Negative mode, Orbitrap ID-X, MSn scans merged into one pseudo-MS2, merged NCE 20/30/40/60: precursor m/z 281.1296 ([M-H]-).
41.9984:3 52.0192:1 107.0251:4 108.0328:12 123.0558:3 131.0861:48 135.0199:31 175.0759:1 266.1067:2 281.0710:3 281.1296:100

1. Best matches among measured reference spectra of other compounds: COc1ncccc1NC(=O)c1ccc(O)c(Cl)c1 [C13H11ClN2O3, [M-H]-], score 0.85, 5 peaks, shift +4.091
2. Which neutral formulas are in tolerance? C17H18N2O2 (+0.2 ppm), C8H20FN6O2P (-0.2 ppm), C14H22ClF3 (+2.4 ppm), C9H22N4O4S (+2.5 ppm), C14H19FN2O3 (-3.9 ppm); 12 CHNOPSFCl formulas within 5 ppm
3. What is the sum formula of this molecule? C17H18N2O2
4. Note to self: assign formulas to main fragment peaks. 135.0199 C6H3N2O2-, 131.0861 C10H11-, 108.0328 C5H4N2O-
5. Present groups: amide, methoxy, benzene ring, pyridine
6. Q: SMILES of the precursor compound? C(C(=O)Nc1ccc(OC)nc1)(c1ccccc1)C1CC1
